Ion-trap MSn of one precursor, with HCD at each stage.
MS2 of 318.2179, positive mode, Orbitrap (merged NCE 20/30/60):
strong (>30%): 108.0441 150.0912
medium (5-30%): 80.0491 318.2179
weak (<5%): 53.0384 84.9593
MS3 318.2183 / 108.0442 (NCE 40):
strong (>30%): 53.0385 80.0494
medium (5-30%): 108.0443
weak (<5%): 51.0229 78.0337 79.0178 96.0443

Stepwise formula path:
C18H28N3O2+, minus C12H22N2O gives C6H6NO+
Precursor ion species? [M+H]+. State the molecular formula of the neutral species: C18H27N3O2. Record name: N-{1-[(6-PROPOXYPYRIDIN-3-YL)METHYL]PYRROLIDIN-3-YL}CYCLOBUTANECARBOXAMIDE. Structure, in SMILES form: CCCOc1ccc(CN2CCC(NC(=O)C3CCC3)C2)cn1.
